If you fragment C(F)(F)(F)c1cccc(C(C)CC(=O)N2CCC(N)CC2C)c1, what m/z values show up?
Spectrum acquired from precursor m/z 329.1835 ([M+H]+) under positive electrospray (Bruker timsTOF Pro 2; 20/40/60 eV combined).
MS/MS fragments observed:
**abundant (above 30% of base peak)** 98.0965, 173.0580, 329.1842
**less abundant (5-30%)** 115.1231, 133.0452, 153.0513, 159.0419, 312.1563
**low abundance (below 5%)** 69.0700, 120.0813, 171.0553, 187.0745
CCS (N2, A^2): 172.1
